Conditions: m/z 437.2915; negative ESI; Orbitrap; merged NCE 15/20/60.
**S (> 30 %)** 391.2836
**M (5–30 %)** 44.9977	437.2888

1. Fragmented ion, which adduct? [M+HCOO]-
2. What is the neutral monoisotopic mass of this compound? 392.2927
3. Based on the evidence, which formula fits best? C24H40O4
4. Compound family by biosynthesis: Terpenoids / Steroids / Cholane steroids
5. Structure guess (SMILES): CC(CCC(=O)O)C1CCC2C3C(O)CC4CC(O)CCC4(C)C3CCC12C
6. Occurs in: Homo sapiens
